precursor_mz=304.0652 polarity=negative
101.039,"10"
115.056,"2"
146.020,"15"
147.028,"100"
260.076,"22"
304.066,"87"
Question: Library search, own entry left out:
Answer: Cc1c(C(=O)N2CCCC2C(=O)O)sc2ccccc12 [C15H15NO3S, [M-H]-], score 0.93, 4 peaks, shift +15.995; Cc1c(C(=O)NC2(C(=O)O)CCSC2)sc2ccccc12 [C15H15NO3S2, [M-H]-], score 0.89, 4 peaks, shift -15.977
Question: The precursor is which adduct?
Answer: [M-H]-
Question: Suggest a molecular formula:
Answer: C15H15NO4S
Question: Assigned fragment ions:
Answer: 260.076 C14H14NO2S-, 147.028 C9H7S-, 146.020 C9H6S-
Question: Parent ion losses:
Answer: CO2 (carbon dioxide) to 260.076
Question: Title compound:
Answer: 4-(3-methyl-1-benzothiophene-2-carbonyl)morpholine-2-carboxylic acid
Question: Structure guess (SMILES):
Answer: Cc1c(C(=O)N2CCOC(C(=O)O)C2)sc2ccccc12
Question: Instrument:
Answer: Bruker timsTOF Pro 2
Question: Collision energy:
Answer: stepped 20/40/60 eV
Question: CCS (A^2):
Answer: 170.5
